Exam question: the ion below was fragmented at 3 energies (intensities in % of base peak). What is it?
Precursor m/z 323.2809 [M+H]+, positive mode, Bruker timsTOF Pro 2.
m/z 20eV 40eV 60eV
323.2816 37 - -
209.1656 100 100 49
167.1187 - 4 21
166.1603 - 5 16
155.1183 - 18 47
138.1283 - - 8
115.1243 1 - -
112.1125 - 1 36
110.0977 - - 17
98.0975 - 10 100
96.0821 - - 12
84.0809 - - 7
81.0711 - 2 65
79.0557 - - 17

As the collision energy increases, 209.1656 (C12H21N2O+) gives way to 98.0975 (C6H12N+) as the dominant ion.
formula	C18H34N4O
smiles	C1(NC(=O)NC(C)C2CCCN(C3CCC3)C2)CCCCC1N
name	rac-3-[(1R,2R)-2-aminocyclohexyl]-1-[1-(1-cyclobutylpiperidin-3-yl)ethyl]urea
